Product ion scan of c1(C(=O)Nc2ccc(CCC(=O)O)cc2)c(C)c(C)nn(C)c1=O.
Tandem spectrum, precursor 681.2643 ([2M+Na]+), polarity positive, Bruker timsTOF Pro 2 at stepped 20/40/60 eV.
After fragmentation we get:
**high (> 30 %)** 352.1279
**mid (5–30 %)** 312.1345
**low (≤ 5 %)** 211.1436	236.1073
